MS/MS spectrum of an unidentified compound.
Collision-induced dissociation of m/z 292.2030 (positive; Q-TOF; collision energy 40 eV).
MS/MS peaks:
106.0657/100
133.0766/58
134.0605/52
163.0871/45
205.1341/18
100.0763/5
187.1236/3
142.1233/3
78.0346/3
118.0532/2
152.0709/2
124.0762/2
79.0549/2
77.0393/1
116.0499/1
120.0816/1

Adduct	[M+H]+
Neutral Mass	291.1947
Precursor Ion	C16H26N3O2+
Formula	C16H25N3O2
Groups	amide; tertiary amine; pyridine; morpholine
Smiles	CCc1cccnc1C(=O)NCC(C)CN1CCOCC1
